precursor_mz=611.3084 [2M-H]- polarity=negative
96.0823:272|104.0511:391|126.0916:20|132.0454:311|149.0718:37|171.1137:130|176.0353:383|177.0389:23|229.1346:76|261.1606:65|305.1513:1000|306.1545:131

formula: C16H22N2O4
fragments: 305.1513 C16H21N2O4-; 176.0353 C9H6NO3-; 104.0511 C7H6N-
smiles: COC1CCC(C)N(C(=O)NCc2cccc(C(=O)O)c2)C1
instrument: Bruker timsTOF Pro 2
collision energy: 60 eV
ccs: 246.5
